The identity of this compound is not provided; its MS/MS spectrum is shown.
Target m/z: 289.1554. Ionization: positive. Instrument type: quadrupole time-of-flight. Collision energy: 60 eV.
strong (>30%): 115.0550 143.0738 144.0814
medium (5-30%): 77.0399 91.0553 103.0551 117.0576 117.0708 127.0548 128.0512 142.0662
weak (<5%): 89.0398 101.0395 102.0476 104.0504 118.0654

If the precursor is [M+H]+, then M = 289.1554 - 1.0073 = 288.1481 Da.
Formula: C16H20N2O3, +2.5 ppm, RDBE 8 (one of 20 candidates at 10 ppm).
Formulas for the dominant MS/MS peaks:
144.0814 C10H10N+, loss of C6H11NO3
143.0738 C10H9N+, loss of C6H12NO3
142.0662 C10H8N+, loss of C6H13NO3
128.0512 C9H6N+, loss of C7H15NO3
127.0548 C10H7+, loss of C6H14N2O3
115.0550 C9H7+, loss of C7H14N2O3
77.0399 C6H5+, loss of C10H16N2O3; phenyl
Likely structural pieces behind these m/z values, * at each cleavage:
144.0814 *Cn1cc(C)c2ccccc21
143.0738 *Cn1cc(C)c2ccccc21
142.0662 *Cn1cc(C)c2ccccc21
128.0512 *n1cc(C)c2ccccc21
What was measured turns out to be COC(=O)C(C)(C)NC(=O)Cn1cc(C)c2ccccc21, i.e. C16H20N2O3.
